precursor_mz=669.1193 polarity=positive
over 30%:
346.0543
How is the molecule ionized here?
[2M+Na]+
Formula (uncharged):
C12H15F2NO5S
Instrument:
Bruker timsTOF Pro 2
CE:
20/40/60 eV combined
CCS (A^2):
240.9
